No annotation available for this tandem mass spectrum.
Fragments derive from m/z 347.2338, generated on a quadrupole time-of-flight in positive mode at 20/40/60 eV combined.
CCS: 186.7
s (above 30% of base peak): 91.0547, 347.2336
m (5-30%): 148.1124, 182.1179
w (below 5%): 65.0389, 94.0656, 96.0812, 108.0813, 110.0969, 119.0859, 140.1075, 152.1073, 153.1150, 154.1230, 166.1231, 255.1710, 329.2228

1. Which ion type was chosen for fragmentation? [M+H]+
2. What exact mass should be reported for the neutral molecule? 346.2256
3. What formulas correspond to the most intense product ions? 182.1179 C10H16NO2+, 148.1124 C10H14N+, 110.0969 C7H12N+, 108.0813 C7H10N+, 91.0547 C7H7+
4. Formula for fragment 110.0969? C7H12N+
5. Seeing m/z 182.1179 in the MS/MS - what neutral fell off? C10H15NO
6. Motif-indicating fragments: 91.0547 = benzyl/tropylium
7. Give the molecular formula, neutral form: C20H30N2O3
8. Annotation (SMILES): CCOCC(=O)N1CCC2(CC1)CN(Cc1ccccc1)CC(C)O2
